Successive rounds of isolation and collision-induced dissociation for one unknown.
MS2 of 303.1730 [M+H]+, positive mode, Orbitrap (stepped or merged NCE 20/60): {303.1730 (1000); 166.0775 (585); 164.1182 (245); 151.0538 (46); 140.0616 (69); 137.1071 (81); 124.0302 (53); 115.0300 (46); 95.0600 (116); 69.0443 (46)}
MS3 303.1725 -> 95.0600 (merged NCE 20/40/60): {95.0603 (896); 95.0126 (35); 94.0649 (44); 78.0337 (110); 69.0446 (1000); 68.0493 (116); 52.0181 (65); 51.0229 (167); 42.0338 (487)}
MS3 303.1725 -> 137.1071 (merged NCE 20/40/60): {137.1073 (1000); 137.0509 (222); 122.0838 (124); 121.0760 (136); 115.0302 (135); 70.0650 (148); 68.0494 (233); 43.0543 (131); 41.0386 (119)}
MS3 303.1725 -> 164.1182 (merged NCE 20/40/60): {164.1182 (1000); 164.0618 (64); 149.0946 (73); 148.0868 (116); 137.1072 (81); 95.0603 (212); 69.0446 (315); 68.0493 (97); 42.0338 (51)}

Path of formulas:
C15H20FN6+ -(C6H6FN3)-> C9H14N3+
FORMULA: C15H19FN6
SMILES: CC(C)c1nccc(N2CCN(c3ncc(F)cn3)CC2)n1
